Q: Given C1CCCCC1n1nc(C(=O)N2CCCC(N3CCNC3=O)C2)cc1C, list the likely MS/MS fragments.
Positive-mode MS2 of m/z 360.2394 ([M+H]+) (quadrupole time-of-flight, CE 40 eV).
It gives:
ProductMz;Relative;Annotation
84.0815;5.8;C5H10N+
99.0559;2.5;C4H7N2O+
109.0404;100.0;C5H5N2O+
138.0670;2.7;C6H8N3O+
153.1030;2.4;C8H13N2O+
170.1295;11.6;C8H16N3O+
191.1185;77.9;C11H15N2O+
278.1621;2.7;C13H20N5O2+
Ion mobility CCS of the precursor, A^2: 189.7
